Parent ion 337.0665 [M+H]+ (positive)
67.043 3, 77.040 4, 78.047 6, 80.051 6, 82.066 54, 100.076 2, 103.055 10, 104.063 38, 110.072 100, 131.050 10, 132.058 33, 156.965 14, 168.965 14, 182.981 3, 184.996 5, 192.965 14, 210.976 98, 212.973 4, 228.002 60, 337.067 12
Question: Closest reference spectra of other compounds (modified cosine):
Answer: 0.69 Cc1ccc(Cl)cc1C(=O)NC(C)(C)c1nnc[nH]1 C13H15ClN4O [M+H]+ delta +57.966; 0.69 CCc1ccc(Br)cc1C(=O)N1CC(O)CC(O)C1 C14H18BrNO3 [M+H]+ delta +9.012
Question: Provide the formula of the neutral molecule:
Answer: C14H17BrN4O
Question: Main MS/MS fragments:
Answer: 228.002 C9H11BrNO+, 210.976 C9H8BrO+, 192.965 C9H6Br+, 168.965 C7H6Br+, 156.965 C6H6Br+, 110.072 C5H8N3+, 104.063 C8H8+, 103.055 C8H7+
Question: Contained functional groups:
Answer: amide; benzene ring; aryl bromide
Question: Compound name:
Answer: 5-bromo-2-ethyl-N-[2-(1H-1,2,3-triazol-4-yl)propan-2-yl]benzamide
Question: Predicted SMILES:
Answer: c1(C(C)(C)NC(=O)c2cc(Br)ccc2CC)c[nH]nn1
Question: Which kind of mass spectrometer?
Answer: Bruker timsTOF Pro 2
Question: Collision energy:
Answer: stepped 20/40/60 eV
Question: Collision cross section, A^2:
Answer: 175.3
